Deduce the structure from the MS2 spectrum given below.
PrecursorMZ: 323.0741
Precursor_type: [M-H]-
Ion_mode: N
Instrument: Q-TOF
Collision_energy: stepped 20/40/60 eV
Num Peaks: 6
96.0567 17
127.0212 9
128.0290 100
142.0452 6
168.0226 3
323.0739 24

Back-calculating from [M-H]-, 323.0741 + 1.0073 yields a neutral mass of 324.0814 Da.
Of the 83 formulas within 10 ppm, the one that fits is C14H17ClN4OS (+0.7 ppm, RDBE 8).
Annotated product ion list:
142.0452 C5H8N3S-, loss of C9H8ClNO
128.0290 C4H6N3S-, loss of C10H10ClNO
96.0567 C4H6N3-, loss of C10H10ClNOS
Annotated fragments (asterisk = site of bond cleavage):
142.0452 *CSc1nnc(C)n1C
128.0290 *Sc1nnc(C)n1C
96.0567 *c1nnc(C)n1C
Final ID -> Cc1cc(C)c(NC(=O)CSc2nnc(C)n2C)c(Cl)c1 | C14H17ClN4OS
